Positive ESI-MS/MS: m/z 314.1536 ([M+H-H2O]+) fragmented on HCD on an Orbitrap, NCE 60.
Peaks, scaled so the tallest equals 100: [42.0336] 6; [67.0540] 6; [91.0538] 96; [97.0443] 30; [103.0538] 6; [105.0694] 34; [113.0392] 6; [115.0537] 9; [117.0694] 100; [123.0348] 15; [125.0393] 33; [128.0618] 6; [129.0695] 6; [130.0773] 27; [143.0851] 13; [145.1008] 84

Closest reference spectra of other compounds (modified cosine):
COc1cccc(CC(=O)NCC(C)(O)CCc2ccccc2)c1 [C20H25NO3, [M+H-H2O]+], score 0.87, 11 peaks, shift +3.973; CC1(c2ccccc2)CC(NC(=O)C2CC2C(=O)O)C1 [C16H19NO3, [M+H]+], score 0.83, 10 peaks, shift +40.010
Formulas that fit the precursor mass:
C12H27F2N3OS2 (+1.6 ppm), C13H27ClFNO5 (+2.1 ppm), C11H23F2N3O6 (+4.2 ppm), C19H22FNO3 (-4.5 ppm); 21 CHNOPSFCl formulas within 5 ppm
Neutral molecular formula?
C19H22FNO3
Structure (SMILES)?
CC(O)(CCc1ccccc1)CNC(=O)COc1ccc(F)cc1
